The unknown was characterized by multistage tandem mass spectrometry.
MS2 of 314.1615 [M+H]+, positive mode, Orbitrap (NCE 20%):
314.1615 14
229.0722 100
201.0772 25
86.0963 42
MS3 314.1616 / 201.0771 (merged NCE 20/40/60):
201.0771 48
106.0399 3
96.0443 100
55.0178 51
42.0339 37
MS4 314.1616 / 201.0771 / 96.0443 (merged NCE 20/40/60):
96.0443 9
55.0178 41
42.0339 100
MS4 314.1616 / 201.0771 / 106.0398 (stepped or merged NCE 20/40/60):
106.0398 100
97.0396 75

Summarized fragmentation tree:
C16H20N5O2+, minus C6H11NO gives C10H9N4O+, minus C5H3N3 gives C5H6NO+
Q: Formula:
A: C16H19N5O2
Q: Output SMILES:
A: n1c(-c2ncccn2)[nH]c(=O)c(CC(=O)N2CCC(C)C2)c1C
